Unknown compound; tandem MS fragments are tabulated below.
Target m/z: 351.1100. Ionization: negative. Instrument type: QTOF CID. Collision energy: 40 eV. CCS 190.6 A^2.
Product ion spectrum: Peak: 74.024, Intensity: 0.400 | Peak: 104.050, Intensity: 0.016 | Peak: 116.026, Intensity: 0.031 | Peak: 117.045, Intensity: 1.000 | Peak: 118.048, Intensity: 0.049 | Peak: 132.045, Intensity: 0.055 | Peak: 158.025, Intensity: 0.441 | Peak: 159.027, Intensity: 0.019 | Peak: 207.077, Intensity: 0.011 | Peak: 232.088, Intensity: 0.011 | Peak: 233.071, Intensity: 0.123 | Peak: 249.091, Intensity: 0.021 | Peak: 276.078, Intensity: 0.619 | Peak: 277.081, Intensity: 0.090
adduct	[M-H]-
neutral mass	352.1172
precursor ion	C18H15N4O4-
fragments	276.078 C16H10N3O2-, 233.071 C15H9N2O-, 158.025 C9H4NO2-, 132.045 C8H6NO-, 117.045 C7H5N2-, 74.024 C2H4NO2-
neutral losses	C2H5NO2 (glycine) to 276.078
diagnostic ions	74.024 = glycinate
formula	C18H16N4O4
rdbe	13
groups	carboxylic acid; amide; benzene ring; pyrazole
smiles	O=C(O)CNC(=O)Cc1ccc(NC(=O)c2n[nH]c3ccccc23)cc1
name	2-{2-[4-(1H-indazole-3-amido)phenyl]acetamido}acetic acid
